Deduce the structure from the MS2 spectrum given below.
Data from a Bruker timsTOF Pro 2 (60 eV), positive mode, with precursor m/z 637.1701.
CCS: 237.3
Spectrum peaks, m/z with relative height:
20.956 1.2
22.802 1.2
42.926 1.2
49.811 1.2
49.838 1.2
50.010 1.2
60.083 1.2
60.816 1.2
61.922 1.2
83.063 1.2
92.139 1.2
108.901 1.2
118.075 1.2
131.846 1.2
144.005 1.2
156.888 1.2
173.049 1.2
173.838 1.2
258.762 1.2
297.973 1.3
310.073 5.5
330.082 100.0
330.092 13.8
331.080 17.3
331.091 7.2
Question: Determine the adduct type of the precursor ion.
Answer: [2M+Na]+
Question: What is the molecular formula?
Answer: C12H16ClF2N3O2
Question: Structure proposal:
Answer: Cc1c(Cl)c(C(=O)N2CCC(F)(F)C(CO)C2)nn1C
Question: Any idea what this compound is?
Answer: [1-(4-chloro-1,5-dimethyl-1H-pyrazole-3-carbonyl)-4,4-difluoropiperidin-3-yl]methanol
